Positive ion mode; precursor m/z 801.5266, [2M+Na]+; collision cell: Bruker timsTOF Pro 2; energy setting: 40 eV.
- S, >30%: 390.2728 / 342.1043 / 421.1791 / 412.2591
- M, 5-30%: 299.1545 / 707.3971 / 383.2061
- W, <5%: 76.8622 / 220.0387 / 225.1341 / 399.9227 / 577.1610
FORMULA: C22H35N3O3
SMILES: N(CCC(=O)N1CCC2(CCCOC2)C1)C(=O)NC12CC3CC(CC(C3)C1)C2
